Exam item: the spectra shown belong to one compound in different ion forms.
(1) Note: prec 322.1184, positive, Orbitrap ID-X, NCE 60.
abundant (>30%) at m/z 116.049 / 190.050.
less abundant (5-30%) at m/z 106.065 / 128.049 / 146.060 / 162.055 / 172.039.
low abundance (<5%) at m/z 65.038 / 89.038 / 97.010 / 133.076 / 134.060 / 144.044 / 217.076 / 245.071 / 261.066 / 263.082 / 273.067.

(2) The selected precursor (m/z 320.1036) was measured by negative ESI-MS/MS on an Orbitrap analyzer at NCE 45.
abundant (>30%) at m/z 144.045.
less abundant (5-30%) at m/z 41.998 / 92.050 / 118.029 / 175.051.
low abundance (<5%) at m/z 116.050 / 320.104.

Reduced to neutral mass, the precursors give 321.1111 from 322.1184 as [M+H]+, 321.1109 from 320.1036 as [M-H]-.
Which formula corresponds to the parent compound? C18H15N3O3
Assign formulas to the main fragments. from the [M+H]+ precursor, 172.039 C10H6NO2+; 162.055 C9H8NO2+; 128.049 C9H6N+; 116.049 C8H6N+; 106.065 C7H8N+
Structural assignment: CNC(=O)c1cccc(NC(=O)c2cc3ccccc3[nH]c2=O)c1
